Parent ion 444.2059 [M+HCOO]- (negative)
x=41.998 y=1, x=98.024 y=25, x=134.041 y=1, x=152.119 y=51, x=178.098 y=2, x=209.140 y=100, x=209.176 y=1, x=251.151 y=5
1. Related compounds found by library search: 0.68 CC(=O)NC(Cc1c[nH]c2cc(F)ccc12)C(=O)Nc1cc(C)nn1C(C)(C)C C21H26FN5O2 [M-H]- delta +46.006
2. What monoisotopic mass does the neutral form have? 399.2071
3. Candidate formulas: C21H26FN5O2 (+1.6 ppm), C13H33N7O3S2 (-2.3 ppm), C21H35ClNO2P (-4.2 ppm), C16H26F5N5O (+4.9 ppm); 31 CHNOPSFCl formulas within 5 ppm
4. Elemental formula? C21H26FN5O2
5. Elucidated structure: CC(=O)NC(Cc1c[nH]c2cc(F)ccc12)C(=O)Nc1cc(CC(C)(C)C)[nH]n1
6. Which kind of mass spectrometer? Orbitrap ID-X
7. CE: NCE 60%
